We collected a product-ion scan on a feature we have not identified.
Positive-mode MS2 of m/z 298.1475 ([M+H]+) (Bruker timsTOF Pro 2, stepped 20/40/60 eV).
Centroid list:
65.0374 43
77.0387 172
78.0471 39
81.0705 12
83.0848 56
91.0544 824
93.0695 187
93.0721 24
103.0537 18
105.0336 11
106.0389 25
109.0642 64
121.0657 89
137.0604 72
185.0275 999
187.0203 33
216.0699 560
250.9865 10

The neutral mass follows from [M+H]+ as 298.1475 - 1.0073 = 297.1402 Da.
formula_candidates=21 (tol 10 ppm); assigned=C15H23NO3S; error=+1.2 ppm; rdbe=5
Product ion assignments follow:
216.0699 C9H14NO3S+, loss of C6H10
185.0275 C8H9O3S+, loss of C7H15N
121.0657 C8H9O+, loss of C7H15NO2S
109.0642 C7H9O+, loss of C8H15NO2S
93.0695 C7H9+, loss of C8H15NO3S
91.0544 C7H7+, loss of C8H17NO3S
83.0848 C6H11+, loss of C9H13NO3S
77.0387 C6H5+, loss of C9H19NO3S; phenyl
65.0374 C5H5+, loss of C10H19NO3S
Which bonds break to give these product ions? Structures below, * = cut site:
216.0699 *N(C)S(=O)(=O)c1cc(C)ccc1OC
185.0275 *S(=O)(=O)c1cc(C)ccc1OC
121.0657 *c1cc(C)ccc1OC
93.0695 *c1ccc(C)cc1*
The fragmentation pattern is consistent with COc1ccc(C)cc1S(=O)(=O)N(C)C1CCCCC1, formula C15H23NO3S.
